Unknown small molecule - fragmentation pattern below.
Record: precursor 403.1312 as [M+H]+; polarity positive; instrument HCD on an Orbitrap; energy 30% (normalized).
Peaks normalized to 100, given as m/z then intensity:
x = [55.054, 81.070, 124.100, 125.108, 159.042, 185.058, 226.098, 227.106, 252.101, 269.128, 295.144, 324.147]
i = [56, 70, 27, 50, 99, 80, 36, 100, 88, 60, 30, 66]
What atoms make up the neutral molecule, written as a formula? C18H21F3N2O3S. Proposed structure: CC(c1nc(C2(c3cccc(C(F)(F)F)c3)CCCCC2)no1)S(C)(=O)=O.
